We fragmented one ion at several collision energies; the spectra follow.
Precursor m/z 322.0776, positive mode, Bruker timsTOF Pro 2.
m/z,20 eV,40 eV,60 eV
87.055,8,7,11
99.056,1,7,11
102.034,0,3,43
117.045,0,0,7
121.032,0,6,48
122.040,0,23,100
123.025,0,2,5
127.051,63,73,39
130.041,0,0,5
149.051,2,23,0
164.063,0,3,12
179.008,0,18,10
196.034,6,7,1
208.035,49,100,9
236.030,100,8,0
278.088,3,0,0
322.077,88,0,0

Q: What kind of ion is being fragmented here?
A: [M+H]+
Q: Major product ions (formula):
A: 236.030 C10H7FN3OS+, 208.035 C9H7FN3S+, 179.008 C8H4FN2S+, 164.063 C8H7FN3+, 127.051 C5H7N2O2+, 99.056 C4H7N2O+, 87.055 C3H7N2O+
Q: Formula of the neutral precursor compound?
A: C13H12FN5O2S
Q: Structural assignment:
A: O=C(CSc1nnc(-c2ccccc2F)[nH]1)N1CCNC1=O
Q: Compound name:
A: 1-(2-{[5-(2-fluorophenyl)-4H-1,2,4-triazol-3-yl]sulfanyl}acetyl)imidazolidin-2-one
